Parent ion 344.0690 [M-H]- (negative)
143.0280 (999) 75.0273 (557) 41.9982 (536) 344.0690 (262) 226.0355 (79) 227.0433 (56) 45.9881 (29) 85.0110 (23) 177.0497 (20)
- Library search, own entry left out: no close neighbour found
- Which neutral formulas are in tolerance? C14H14F3N3O2S (+1.1 ppm), C12H11N9O2S (+1.8 ppm), C11H12F5N3O4 (+4.3 ppm); 49 CHNOPSFCl formulas within 5 ppm
- Which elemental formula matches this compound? C14H14F3N3O2S
- Functional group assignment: amide, thioether, benzene ring, trifluoromethyl
- Which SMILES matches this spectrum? CCCSc1nnc(CNC(=O)c2cccc(C(F)(F)F)c2)o1
- Instrument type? Orbitrap ID-X, MSn scans merged into one pseudo-MS2
- Collision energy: NCE 15/20/40/60 merged
